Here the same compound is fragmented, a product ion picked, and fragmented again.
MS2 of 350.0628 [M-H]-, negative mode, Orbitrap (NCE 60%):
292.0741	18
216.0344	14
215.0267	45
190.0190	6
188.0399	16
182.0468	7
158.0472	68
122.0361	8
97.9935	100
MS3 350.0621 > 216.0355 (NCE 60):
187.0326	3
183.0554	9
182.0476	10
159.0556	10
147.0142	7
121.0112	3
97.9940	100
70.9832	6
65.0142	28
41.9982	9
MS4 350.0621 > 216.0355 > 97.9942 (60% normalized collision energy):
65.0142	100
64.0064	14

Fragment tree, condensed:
C15H16N3O3S2- -(C4H8NO2S)-> C11H8N2OS- -(C8H6O)-> C3H2N2S-
Formula: C15H17N3O3S2. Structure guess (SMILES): Cc1ccc(C(=O)Nc2nccs2)cc1S(=O)(=O)N1CCCC1. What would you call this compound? 4-methyl-3-(1-pyrrolidinylsulfonyl)-N-(1,3-thiazol-2-yl)benzamide.
